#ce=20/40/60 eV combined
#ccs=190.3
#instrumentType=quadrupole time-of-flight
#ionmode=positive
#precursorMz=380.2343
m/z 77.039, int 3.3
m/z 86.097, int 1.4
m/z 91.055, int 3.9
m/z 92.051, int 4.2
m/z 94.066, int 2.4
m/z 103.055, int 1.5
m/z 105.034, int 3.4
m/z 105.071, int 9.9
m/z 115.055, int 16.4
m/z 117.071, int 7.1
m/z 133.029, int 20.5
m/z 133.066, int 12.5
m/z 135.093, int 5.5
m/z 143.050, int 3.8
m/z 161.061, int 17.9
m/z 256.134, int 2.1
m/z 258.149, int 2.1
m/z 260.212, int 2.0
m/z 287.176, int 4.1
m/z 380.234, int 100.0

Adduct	[M+H]+
Candidate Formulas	C18H32F3N3S (+0.3 ppm), C21H34NO3P (-1.6 ppm), C23H29N3O2 (+2.8 ppm), C13H27F2N9O2 (+3.8 ppm), C16H26FN9O (+6.8 ppm); 35 CHNOPSFCl formulas within 10 ppm
Formula	C23H29N3O2
Diagnostic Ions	105.034 = benzoyl
Smiles	O=C(c1ccccc1OC1CC1)N1CCCC(CN(C)Cc2cccnc2)C1
